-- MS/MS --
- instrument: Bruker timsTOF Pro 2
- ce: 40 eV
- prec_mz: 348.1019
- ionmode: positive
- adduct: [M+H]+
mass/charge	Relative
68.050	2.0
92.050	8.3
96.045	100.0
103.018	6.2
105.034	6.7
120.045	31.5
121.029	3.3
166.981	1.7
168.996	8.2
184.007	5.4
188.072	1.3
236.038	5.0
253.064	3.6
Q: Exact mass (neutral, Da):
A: 347.0940
Q: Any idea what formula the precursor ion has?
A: C16H18N3O4S+
Q: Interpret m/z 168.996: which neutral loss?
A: C9H13N3O
Q: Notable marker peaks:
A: 105.034 = benzoyl
Q: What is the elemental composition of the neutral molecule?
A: C16H17N3O4S
Q: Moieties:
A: amide; sulfonamide; benzene ring; pyridine; pyrrolidine
Q: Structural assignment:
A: NC(=O)c1cccc(S(=O)(=O)N2CCC(Oc3cccnc3)C2)c1
Q: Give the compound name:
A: 3-{[3-(pyridin-3-yloxy)pyrrolidin-1-yl]sulfonyl}benzamide
